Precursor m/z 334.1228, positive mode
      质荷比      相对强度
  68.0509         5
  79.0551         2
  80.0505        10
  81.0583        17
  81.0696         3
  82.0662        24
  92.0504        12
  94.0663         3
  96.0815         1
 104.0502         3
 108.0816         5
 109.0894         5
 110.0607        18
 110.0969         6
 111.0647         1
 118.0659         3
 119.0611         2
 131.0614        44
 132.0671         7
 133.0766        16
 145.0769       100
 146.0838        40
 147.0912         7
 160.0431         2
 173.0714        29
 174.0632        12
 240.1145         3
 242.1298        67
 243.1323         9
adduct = [M+H]+
neutral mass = 333.1147
formula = C16H19N3O3S
groups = amide; sulfone; benzene ring; pyrrolidine; imidazole
smiles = Cc1nc2ccccc2n1CC(=O)N1CC2CCS(=O)(=O)C2C1
name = (3aS,6aS)-5-[2-(2-methyl-1H-1,3-benzodiazol-1-yl)acetyl]-hexahydro-2H-1lambda6-thieno[2,3-c]pyrrole-1,1-dione
instrument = Bruker timsTOF Pro 2
collision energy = 60 eV
ccs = 174.9
